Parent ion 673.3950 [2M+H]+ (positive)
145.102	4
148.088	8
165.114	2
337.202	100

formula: C20H24N4O
fragments: 337.202 C20H25N4O+; 148.088 C8H10N3+; 145.102 C11H13+
smiles: Cc1ccccc1C1(C(=O)N2CCCC2c2ccc(N)nn2)CCC1
instrument: Bruker timsTOF Pro 2
collision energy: 40 eV
ccs: 261.3
